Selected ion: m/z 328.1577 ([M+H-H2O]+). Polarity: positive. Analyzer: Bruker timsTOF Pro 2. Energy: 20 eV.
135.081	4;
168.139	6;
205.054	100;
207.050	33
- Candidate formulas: C19H24ClN3O (+0.6 ppm), C14H29F2NO2S2 (+0.6 ppm), C12H27NO10 (-7.3 ppm); 49 CHNOPSFCl formulas within 10 ppm
- Molecular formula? C19H24ClN3O
- Formula, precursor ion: C19H23ClN3+
- Assign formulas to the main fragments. 205.054 C11H10ClN2+
- Translate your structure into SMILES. Cc1nn(-c2ccccc2Cl)cc1CNCC(O)(C1CC1)C1CC1
- Name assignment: 2-({[1-(2-chlorophenyl)-3-methyl-1H-pyrazol-4-yl]methyl}amino)-1,1-dicyclopropylethan-1-ol
